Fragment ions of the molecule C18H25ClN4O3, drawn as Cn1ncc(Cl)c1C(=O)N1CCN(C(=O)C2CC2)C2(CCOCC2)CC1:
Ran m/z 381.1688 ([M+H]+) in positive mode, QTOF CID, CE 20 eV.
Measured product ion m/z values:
strong (>30%): 271.0960
medium (5-30%): 112.0770 185.0597 186.0439 203.0702 215.0704 283.0963 381.1698
weak (<5%): 295.1318 313.1428
Ion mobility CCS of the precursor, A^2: 180.9
